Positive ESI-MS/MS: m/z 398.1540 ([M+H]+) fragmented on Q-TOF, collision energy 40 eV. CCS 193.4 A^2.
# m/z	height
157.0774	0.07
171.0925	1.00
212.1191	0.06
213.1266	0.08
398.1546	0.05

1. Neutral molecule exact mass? 397.1460
2. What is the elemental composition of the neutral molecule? C21H23N3O3S
3. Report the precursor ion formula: C21H24N3O3S+
4. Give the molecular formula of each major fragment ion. 212.1191 C13H14N3+, 171.0925 C11H11N2+, 157.0774 C10H9N2+
5. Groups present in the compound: methoxy, sulfonamide, benzene ring, pyridine, piperazine
6. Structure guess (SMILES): COc1ccc(C)cc1S(=O)(=O)N1CCN(c2cncc3ccccc23)CC1
